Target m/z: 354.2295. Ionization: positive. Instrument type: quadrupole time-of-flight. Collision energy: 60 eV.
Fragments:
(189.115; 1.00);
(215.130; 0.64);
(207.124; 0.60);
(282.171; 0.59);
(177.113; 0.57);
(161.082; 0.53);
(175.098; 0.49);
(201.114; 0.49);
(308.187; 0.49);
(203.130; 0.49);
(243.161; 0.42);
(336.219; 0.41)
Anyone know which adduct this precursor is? [M+H]+. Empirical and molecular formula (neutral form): C20H27N5O. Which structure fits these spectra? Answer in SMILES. OCC1CCCN1c1cc(N2CCC(Cc3cccnc3)CC2)ncn1.
